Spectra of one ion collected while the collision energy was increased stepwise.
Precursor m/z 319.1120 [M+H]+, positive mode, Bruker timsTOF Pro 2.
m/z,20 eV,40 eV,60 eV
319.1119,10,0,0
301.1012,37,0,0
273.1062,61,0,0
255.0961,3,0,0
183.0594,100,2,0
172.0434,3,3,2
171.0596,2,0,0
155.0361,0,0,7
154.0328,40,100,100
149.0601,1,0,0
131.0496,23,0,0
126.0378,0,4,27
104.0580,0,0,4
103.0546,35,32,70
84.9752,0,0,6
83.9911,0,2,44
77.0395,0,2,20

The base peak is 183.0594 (C8H11N2OS+) when the collision energy is low and 154.0328 (C7H8NOS+) when it is high.
Formula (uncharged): C16H18N2O3S
What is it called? 2-phenyl-3-{[2-(propan-2-yl)-1,3-thiazol-4-yl]formamido}propanoic acid
Top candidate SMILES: CC(C)c1nc(C(=O)NCC(C(=O)O)c2ccccc2)cs1
